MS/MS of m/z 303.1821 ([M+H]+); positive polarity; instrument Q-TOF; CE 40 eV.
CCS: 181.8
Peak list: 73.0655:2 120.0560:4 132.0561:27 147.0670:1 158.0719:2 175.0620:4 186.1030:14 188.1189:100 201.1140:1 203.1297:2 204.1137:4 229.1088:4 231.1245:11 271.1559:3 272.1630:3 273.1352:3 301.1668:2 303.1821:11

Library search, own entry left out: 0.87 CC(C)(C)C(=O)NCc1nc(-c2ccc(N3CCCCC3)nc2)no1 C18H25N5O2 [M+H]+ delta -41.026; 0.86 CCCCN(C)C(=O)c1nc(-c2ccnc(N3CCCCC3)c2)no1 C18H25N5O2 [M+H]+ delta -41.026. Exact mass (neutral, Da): 302.1743. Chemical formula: C16H22N4O2. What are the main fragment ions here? 273.1352 C14H17N4O2+, 271.1559 C15H19N4O+, 231.1245 C12H15N4O+, 229.1088 C12H13N4O+, 175.0620 C8H7N4O+, 120.0560 C6H6N3+. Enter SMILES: COC(C)(C)c1nc(-c2ccc(N3CCCCC3)nc2)no1.
